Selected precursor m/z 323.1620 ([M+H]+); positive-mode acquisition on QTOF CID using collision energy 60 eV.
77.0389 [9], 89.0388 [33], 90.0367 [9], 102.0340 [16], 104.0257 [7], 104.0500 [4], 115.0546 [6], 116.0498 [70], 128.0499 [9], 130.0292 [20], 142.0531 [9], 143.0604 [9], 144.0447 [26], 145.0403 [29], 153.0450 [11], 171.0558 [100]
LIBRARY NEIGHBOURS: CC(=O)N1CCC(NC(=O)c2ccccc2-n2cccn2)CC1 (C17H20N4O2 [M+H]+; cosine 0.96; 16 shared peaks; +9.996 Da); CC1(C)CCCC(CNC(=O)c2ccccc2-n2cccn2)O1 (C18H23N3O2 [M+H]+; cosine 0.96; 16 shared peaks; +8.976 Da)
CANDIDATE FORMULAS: C17H18N6O (+1.6 ppm), C14H19FN6O2 (-2.0 ppm), C12H18F4N6 (+5.6 ppm), C16H22N2O5 (+5.7 ppm), C19H27ClS (+7.8 ppm); 40 CHNOPSFCl formulas within 10 ppm
FORMULA: C17H18N6O
SMILES: CCc1nnc2n1CCN(C(=O)c1ccccc1-n1cccn1)C2
NAME: 1-(2-{3-ethyl-5H,6H,7H,8H-[1,2,4]triazolo[4,3-a]pyrazine-7-carbonyl}phenyl)-1H-pyrazole
